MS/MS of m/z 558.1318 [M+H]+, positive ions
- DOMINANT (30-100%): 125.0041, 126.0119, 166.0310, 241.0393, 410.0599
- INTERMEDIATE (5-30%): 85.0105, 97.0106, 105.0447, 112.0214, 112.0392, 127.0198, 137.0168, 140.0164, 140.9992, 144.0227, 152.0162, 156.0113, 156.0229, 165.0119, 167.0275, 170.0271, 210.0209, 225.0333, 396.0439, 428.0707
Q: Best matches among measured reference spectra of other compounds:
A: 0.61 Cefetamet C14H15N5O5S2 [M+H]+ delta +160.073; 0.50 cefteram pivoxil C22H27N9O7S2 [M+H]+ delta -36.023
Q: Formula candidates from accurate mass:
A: C14H28Cl2F2N9O6P (0.0 ppm), C13H28F5N5O9S2 (-0.6 ppm), C21H27N5O9S2 (-0.9 ppm), C15H29ClF5N3O9S (+2.2 ppm), C23H21F2N9O2S2 (+3.1 ppm); 318 CHNOPSFCl formulas within 5 ppm
Q: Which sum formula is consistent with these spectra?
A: C21H27N5O9S2
Q: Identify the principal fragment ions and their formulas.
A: 410.0599 C15H16N5O5S2+, 167.0275 C7H7N2OS+, 144.0227 C4H6N3OS+, 140.9992 C4H3N3OS+, 127.0198 C4H5N3S+, 126.0119 C4H4N3S+, 125.0041 C4H3N3S+, 112.0214 C5H6NS+
Q: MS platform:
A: Orbitrap ID-X
Q: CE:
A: NCE 15/20/60 merged
